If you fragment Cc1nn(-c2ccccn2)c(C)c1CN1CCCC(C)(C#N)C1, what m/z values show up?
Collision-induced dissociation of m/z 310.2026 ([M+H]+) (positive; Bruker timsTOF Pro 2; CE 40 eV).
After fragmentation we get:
137.108:6[C8H13N2+] 145.077:8[C9H9N2+] 159.093:13[C10H11N2+] 169.077:14[C11H9N2+] 171.080:4[C10H9N3+] 186.103:100[C11H12N3+]
CCS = 174.2
